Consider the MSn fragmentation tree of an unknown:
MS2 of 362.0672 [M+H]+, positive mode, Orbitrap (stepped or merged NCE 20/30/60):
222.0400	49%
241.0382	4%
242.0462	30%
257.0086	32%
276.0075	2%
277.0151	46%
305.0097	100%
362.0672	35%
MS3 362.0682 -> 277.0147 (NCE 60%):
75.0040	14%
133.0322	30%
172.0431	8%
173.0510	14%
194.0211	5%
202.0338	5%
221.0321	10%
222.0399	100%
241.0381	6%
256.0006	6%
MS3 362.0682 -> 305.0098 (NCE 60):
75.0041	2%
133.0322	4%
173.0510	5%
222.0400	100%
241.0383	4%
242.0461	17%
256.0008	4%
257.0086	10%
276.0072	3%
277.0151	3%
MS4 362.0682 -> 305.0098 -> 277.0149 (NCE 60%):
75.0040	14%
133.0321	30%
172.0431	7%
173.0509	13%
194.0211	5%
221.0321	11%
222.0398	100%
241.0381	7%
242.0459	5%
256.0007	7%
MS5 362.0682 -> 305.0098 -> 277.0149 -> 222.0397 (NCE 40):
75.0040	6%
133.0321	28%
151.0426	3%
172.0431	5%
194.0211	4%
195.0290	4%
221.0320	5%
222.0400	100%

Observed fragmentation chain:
C15H13ClF4N3O+ -(C4H7NO)-> C11H6ClF4N2+
C15H13ClF4N3O+ -(C3H7N)-> C12H6ClF4N2O+ -(CO)-> C11H6ClF4N2+ -(ClFH)-> C11H5F3N2+
Chemical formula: C15H12ClF4N3O
Tentative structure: FC(F)(F)c1cn(C)c(-c2cc(C(=O)NC3CC3)c(Cl)cc2F)n1
